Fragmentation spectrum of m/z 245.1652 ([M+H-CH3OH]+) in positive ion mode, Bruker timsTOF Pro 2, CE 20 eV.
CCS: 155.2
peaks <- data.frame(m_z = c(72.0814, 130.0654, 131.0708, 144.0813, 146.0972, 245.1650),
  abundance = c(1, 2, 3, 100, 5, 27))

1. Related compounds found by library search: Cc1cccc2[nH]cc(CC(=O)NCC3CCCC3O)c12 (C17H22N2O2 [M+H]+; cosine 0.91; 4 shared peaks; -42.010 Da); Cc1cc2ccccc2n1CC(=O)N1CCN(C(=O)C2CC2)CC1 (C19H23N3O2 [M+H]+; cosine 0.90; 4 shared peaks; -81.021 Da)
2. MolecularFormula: C16H24N2O2
3. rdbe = 6
4. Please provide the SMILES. CCN(CC)C(=O)CN1CC(OC)Cc2ccccc21
